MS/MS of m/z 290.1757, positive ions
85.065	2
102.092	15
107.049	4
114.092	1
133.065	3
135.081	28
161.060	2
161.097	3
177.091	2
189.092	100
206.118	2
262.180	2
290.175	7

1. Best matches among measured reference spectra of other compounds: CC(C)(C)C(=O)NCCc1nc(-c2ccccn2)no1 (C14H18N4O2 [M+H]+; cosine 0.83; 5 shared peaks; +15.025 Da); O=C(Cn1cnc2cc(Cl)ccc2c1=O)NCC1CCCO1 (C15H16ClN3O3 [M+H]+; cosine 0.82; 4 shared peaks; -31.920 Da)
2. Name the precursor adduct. [M+H-NH3]+
3. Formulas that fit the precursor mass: C14H27FN2O4 (-1.7 ppm), C17H26N2O3 (+2.1 ppm), C15H31O4P (-3.3 ppm), C14H30N2O3S (-9.0 ppm); 14 CHNOPSFCl formulas within 10 ppm
4. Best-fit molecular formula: C17H26N2O3
5. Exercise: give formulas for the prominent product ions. 189.092 C12H13O2+; 135.081 C9H11O+; 107.049 C7H7O+; 102.092 C5H12NO+
6. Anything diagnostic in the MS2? 107.049 = hydroxybenzyl
7. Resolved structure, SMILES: CCOc1ccc(CC(CNC(=O)C(C)(C)C)C(N)=O)cc1
8. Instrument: Bruker timsTOF Pro 2
9. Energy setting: 20 eV
10. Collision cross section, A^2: 170.9
